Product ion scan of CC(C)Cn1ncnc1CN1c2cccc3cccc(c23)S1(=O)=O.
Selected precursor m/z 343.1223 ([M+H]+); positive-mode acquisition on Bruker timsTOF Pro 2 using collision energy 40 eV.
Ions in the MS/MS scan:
Intense, over 30%: m/z 83.048	84.056 [C3H6N3+]	154.066 [C11H8N+]	196.087	218.027 [C11H8NO2S+]	223.098 [C13H11N4+]
Moderate, 5 to 30%: m/z 82.040 [C3H4N3+]	97.064	127.055 [C10H7+]	142.065 [C10H8N+]	167.068	172.022 [C10H6NS+]	173.030 [C10H7NS+]	174.037 [C10H8NS+]	179.061	206.027 [C10H8NO2S+]	206.071 [C13H8N3+]	220.025	221.083 [C13H9N4+]	287.059 [C13H11N4O2S+]
CCS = 177.2
